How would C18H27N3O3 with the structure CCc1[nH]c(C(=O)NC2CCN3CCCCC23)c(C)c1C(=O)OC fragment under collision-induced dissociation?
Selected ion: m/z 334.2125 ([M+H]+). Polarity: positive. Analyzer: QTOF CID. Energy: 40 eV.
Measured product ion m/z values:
MAJOR, >30%:
124.1127 [C8H14N+]	194.0816 [C10H12NO3+]
MODERATE, 5-30%:
96.0816 [C6H10N+]	122.0970 [C8H12N+]	141.1394 [C8H17N2+]	162.0553 [C9H8NO2+]	167.1184 [C9H15N2O+]
MINOR, <5%:
134.0606 [C8H8NO+]	136.0761 [C8H10NO+]
